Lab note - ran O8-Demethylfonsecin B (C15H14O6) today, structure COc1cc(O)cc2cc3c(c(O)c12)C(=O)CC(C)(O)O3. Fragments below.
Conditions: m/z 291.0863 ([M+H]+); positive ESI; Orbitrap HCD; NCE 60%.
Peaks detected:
MZ 218.021, relInt 100, annotation C11H6O5+
MZ 216.042, relInt 83, annotation C12H8O4+
MZ 203.070, relInt 75, annotation C12H11O3+
MZ 188.047, relInt 41, annotation C11H8O3+
MZ 175.076, relInt 35, annotation C11H11O2+
MZ 231.066, relInt 31, annotation C13H11O4+
MZ 160.052, relInt 28, annotation C10H8O2+
MZ 233.045, relInt 24, annotation C12H9O5+
MZ 43.018, relInt 22, annotation C2H3O+
MZ 150.031, relInt 19
MZ 207.065, relInt 19, annotation C11H11O4+
MZ 177.055, relInt 16, annotation C10H9O3+
MZ 134.036, relInt 15
MZ 192.042, relInt 15, annotation C10H8O4+
MZ 162.031, relInt 12, annotation C9H6O3+
MZ 171.044, relInt 12, annotation C11H7O2+
